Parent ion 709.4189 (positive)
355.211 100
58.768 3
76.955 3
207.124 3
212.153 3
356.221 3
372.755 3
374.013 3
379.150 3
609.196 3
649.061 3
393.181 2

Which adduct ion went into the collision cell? [2M+H]+. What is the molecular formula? C20H26N4O2. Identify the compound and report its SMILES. O=C(CC1CC2CCC(C1)N2)Nc1ccc2[nH]c(C3CCCO3)nc2c1. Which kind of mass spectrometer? Bruker timsTOF Pro 2. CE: 20 eV. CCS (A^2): 273.0.
